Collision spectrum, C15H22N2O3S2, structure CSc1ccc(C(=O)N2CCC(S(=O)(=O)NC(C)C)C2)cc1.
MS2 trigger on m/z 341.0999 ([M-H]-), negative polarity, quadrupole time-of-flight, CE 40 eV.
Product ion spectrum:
30-100%:
122.0280 [C3H8NO2S-]
5-30%:
64.9703 [HO2S-], 63.9621 [O2S-]
0-5%:
105.9966 [C2H4NO2S-], 121.0222, 162.0591 [C6H12NO2S-]
CCS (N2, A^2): 183.8
